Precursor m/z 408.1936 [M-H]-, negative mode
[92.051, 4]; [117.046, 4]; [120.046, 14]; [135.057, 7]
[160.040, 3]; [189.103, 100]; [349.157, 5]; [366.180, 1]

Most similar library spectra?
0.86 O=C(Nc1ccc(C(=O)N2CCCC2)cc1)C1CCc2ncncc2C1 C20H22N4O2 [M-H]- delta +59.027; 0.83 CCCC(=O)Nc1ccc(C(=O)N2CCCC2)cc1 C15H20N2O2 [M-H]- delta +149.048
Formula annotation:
C23H27N3O4
Proposed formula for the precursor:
C23H26N3O4-
Compound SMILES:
COc1ccc(C(CC(=O)Nc2ccccc2C(=O)N2CCCC2)NC(C)=O)cc1
Which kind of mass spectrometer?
Bruker timsTOF Pro 2
Collision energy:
40 eV
Collision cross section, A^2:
197.6
